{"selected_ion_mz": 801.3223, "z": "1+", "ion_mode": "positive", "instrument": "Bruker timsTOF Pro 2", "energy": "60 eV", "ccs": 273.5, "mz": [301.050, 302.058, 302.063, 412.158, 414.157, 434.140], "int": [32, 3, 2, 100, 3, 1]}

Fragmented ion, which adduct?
[2M+Na]+
Neutral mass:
389.1663
What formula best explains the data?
C19H21F2N5O2
Determine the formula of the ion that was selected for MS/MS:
C38H42F4N10NaO4+
